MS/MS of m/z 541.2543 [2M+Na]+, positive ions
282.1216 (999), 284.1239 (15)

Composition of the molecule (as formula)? C14H17N3O2. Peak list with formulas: 282.1216 C14H17N3NaO2+. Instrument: Bruker timsTOF Pro 2. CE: 40 eV. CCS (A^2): 239.8.
